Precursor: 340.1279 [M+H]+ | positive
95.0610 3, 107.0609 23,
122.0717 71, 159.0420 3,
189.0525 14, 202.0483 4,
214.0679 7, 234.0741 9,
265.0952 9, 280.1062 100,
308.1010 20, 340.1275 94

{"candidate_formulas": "C13H17F4N3O3 (+0.1 ppm), C16H16F3N3O2 (+3.4 ppm), C21H16F3N (-8.4 ppm); 62 CHNOPSFCl formulas within 10 ppm", "formula": "C16H16F3N3O2", "fragments": "308.1010 C15H13F3N3O+; 280.1062 C14H13F3N3+; 189.0525 C9H8F3O+; 122.0717 C6H8N3+; 107.0609 C6H7N2+", "groups": "amide; methoxy; benzene ring; imidazole; trifluoromethyl", "smiles": "COC(C(=O)N1CCc2nc[nH]c2C1)c1ccccc1C(F)(F)F", "name": "1-{3H,4H,5H,6H,7H-imidazo[4,5-c]pyridin-5-yl}-2-methoxy-2-[2-(trifluoromethyl)phenyl]ethan-1-one", "instrument": "Bruker timsTOF Pro 2", "collision_energy": "20 eV", "ccs": "178.2"}
